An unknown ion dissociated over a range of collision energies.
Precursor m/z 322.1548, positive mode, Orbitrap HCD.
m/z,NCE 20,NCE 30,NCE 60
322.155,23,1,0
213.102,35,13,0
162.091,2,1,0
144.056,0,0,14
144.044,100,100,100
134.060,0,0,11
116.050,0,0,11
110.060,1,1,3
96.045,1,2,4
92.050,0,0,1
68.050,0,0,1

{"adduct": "[M+H]+", "formula": "C19H19N3O2", "smiles": "Cc1ccc(OC2CCN(C(=O)c3ccc4cc[nH]c4c3)C2)nc1"}
